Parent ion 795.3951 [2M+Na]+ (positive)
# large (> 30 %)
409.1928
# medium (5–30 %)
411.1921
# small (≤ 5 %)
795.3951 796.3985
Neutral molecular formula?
C22H30N2O2S
Instrument:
Bruker timsTOF Pro 2
Collision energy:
20/40/60 eV combined
Collision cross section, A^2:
285.0
